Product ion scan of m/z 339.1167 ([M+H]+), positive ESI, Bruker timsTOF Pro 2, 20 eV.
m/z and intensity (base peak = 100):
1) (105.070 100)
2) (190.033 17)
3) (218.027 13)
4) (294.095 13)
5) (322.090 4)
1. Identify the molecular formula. C19H18N2O2S
2. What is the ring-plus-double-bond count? 12
3. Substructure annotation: amide, benzene ring, thiazole
4. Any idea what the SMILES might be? Cc1ccccc1CNC(=O)Cn1cc(-c2ccccc2)sc1=O
